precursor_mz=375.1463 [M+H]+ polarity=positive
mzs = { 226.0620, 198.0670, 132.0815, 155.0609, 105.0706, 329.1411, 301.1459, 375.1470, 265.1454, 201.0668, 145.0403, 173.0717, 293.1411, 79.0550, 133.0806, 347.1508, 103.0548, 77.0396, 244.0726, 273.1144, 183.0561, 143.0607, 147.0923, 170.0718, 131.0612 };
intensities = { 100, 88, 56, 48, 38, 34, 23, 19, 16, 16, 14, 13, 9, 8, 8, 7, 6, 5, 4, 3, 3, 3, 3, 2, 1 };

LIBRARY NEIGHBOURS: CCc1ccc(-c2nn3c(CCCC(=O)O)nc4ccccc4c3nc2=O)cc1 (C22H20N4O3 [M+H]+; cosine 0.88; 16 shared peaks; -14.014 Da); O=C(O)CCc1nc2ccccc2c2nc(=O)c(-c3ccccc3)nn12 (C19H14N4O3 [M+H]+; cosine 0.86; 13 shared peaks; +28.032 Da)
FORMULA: C21H18N4O3
FRAGMENTS: 347.1508 C20H19N4O2+, 329.1411 C20H17N4O+, 301.1459 C19H17N4+, 105.0706 C8H9+, 79.0550 C6H7+
SMILES: CCc1ccc(-c2nn3c(CCC(=O)O)nc4ccccc4c3nc2=O)cc1
INSTRUMENT: Bruker timsTOF Pro 2
COLLISION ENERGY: 40 eV
CCS: 190.4
